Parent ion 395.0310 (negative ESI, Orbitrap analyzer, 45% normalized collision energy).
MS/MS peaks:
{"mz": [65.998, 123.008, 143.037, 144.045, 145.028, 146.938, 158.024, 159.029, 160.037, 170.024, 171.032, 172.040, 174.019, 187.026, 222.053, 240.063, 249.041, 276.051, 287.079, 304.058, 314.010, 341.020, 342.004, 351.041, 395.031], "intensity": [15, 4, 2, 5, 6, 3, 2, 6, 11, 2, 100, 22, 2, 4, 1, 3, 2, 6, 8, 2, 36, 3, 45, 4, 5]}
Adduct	[M-H]-
Formula	C17H11F3N2O4S
Smiles	O=S(=O)(Nc1cccc(C(F)(F)F)c1)c1ccc2c(c1)-c1oncc1CO2
